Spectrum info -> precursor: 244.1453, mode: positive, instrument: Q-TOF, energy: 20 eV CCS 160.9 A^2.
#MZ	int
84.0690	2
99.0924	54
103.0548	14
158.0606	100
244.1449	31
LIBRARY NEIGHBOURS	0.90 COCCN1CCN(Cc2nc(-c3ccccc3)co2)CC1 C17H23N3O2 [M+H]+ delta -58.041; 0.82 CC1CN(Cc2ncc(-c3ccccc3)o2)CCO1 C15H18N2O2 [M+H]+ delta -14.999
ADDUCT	[M+H]+
FORMULA	C14H17N3O
PRECURSOR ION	C14H18N3O+
FRAGMENTS	158.0606 C10H8NO+; 99.0924 C5H11N2+
GROUPS	secondary amine, tertiary amine, benzene ring, piperazine
SMILES	c1ccc(-c2cnc(CN3CCNCC3)o2)cc1
